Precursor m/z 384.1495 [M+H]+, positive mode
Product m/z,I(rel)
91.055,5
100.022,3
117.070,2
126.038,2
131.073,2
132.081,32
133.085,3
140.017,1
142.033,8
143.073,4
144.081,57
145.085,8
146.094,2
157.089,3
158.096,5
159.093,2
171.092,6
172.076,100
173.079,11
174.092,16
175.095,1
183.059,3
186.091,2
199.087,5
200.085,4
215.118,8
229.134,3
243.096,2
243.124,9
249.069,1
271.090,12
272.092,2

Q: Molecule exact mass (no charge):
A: 383.1416
Q: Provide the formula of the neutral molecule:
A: C19H21N5O2S
Q: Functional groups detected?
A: amide, benzene ring, morpholine, thiazole
Q: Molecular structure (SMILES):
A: Cc1ccc(-n2nnc(C(=O)N3CCOCC3c3nc(C)cs3)c2C)cc1
Q: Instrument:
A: Bruker timsTOF Pro 2
Q: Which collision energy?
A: 40 eV
Q: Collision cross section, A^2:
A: 193.7
